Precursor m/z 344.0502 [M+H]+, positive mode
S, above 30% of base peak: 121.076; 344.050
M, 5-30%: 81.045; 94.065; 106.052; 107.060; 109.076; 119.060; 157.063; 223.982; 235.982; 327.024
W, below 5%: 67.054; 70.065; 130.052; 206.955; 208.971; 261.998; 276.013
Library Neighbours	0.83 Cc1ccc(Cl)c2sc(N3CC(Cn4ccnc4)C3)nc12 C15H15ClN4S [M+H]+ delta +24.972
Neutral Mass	343.0433
Formula	C15H14BrN5
Neutral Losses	H3N (ammonia) to 327.024
Smiles	c1cn(CC2CN(c3ncnc4ccc(Br)cc34)C2)cn1
Name	6-bromo-4-{3-[(1H-imidazol-1-yl)methyl]azetidin-1-yl}quinazoline
Instrument	Orbitrap ID-X, MSn scans merged into one pseudo-MS2
Collision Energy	stepped or merged NCE 20/40/45/60
